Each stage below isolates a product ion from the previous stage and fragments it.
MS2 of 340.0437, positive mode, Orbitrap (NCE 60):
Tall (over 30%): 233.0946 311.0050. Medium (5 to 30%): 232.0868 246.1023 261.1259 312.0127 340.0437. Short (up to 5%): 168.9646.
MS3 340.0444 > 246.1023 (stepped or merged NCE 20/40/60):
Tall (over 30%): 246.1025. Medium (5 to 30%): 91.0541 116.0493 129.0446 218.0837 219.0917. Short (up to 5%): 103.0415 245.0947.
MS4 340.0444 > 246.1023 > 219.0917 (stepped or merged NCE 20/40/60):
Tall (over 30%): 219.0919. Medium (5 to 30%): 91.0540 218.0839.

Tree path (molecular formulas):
C17H15BrN3+ -(CH3Br)-> C16H12N3+ -(CHN)-> C15H11N2+
Fragmented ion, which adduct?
[M+H]+
Which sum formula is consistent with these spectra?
C17H14BrN3
Top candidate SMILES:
CCn1c2ccccc2n2cc(-c3ccc(Br)cc3)nc12
